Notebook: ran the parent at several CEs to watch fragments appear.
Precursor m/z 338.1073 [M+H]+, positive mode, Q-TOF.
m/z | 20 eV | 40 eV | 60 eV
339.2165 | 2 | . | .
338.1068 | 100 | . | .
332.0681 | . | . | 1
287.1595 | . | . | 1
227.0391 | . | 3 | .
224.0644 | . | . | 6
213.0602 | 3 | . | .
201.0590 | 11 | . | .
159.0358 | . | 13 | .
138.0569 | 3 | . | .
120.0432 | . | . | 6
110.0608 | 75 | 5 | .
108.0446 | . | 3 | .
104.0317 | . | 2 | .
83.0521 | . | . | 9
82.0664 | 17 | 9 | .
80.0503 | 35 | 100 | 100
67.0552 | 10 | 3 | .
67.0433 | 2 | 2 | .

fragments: 201.0590 C7H7F2N4O+; 82.0664 C5H8N+
formula: C14H13F2N5O3
smiles: N#CC1(c2nc(-c3cnc(OCC(F)F)cn3)no2)CCOCC1
name: 4-{3-[5-(2,2-difluoroethoxy)pyrazin-2-yl]-1,2,4-oxadiazol-5-yl}oxane-4-carbonitrile
